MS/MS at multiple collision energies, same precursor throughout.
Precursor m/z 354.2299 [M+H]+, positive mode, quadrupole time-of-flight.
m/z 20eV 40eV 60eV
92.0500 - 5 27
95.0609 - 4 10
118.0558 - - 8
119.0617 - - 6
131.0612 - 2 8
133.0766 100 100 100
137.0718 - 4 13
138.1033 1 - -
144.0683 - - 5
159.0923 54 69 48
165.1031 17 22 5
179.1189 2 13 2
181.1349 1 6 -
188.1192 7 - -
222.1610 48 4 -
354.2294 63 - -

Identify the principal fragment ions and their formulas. 222.1610 C12H20N3O+; 179.1189 C10H15N2O+; 165.1031 C9H13N2O+; 159.0923 C10H11N2+; 137.0718 C7H9N2O+; 133.0766 C8H9N2+; 95.0609 C5H7N2+; 92.0500 C6H6N+. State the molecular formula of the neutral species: C20H27N5O. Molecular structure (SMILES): CC(NCC1CCCOC1c1ccnn1C)c1nc2ccccc2n1C. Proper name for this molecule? [1-(1-methyl-1H-1,3-benzodiazol-2-yl)ethyl]({[(2R,3S)-2-(1-methyl-1H-pyrazol-5-yl)oxan-3-yl]methyl})amine.
